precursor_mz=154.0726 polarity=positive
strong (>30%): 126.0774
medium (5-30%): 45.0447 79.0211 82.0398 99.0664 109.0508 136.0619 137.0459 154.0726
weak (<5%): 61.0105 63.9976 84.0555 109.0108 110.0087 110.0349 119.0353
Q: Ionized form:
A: [M+H]+
Q: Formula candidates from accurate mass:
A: C5H7N5O (+1.7 ppm)
Q: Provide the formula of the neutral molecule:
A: C5H7N5O
Q: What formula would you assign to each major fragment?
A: 136.0619 C5H6N5+; 126.0774 C4H8N5+; 109.0508 C4H5N4+
Q: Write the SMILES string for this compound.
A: O=CNc1c(N)ncnc1N
Q: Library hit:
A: FAPy-adenine
Q: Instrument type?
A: Orbitrap ID-X
Q: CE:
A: 30% (normalized)
